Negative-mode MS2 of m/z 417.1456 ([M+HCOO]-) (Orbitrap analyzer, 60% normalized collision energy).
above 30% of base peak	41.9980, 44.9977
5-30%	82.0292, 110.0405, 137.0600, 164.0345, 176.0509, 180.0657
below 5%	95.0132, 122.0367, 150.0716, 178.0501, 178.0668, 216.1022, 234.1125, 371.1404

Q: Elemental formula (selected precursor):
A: C21H22FN2O6-
Q: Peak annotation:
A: 180.0657 C9H10NO3-, 164.0345 C8H6NO3-, 137.0600 C8H9O2-, 122.0367 C7H6O2-, 110.0405 C6H5FN-, 82.0292 C4H4NO-, 41.9980 CNO-
Q: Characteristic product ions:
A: 41.9980 = cyanate
Q: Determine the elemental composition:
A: C20H21FN2O4
Q: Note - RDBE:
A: 11
Q: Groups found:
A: amide, lactam, methoxy, benzene ring, aryl fluoride
Q: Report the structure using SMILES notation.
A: COc1cc(OC)cc(C(=O)NCC2CC(=O)N(c3ccc(F)cc3)C2)c1
